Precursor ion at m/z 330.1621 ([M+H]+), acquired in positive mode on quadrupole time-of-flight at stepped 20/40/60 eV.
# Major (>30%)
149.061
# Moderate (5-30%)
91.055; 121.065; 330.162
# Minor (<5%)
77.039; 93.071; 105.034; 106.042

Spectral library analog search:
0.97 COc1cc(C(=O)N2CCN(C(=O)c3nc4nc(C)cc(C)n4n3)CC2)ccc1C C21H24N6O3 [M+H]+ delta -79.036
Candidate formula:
C18H20FN3O2
Tentative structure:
COc1cc(C(=O)N2CCN(c3ncccc3F)CC2)ccc1C
